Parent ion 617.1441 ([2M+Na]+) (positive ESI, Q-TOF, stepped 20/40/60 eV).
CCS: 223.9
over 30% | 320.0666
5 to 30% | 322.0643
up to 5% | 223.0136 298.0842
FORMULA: C14H16ClNO4
